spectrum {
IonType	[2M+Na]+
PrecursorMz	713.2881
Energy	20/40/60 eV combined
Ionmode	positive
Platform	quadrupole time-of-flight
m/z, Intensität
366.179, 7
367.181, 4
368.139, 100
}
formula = C18H20FN3O3
precursor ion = C36H40F2N6NaO6+
